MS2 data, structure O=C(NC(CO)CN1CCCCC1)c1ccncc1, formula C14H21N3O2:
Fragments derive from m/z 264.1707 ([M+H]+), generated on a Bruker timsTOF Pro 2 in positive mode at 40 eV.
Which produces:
Product m/z	106.0291	179.0821	105.0450	78.0337	98.0968	131.0605	133.0767	86.0965	161.0710	124.1116	75.0438	119.0605	123.0561
Relative	1.00	0.77	0.44	0.35	0.23	0.14	0.11	0.09	0.06	0.05	0.04	0.04	0.04
ion	C6H4NO+	C9H11N2O2+	C6H5N2+	C5H4N+	C6H12N+	C8H7N2+	C8H9N2+	C5H12N+	C9H9N2O+	C8H14N+	-	C7H7N2+	C6H7N2O+
CCS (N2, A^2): 164.2
